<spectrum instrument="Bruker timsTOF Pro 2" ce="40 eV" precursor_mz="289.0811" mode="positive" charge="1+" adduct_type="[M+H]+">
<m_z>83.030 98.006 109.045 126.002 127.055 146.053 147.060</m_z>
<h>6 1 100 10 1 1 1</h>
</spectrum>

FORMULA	C15H13FN2OS
GROUPS	amide; benzene ring; thiazole; aryl fluoride; alkyne
SMILES	C#CCN(Cc1ccc(F)cc1)C(=O)c1csc(C)n1
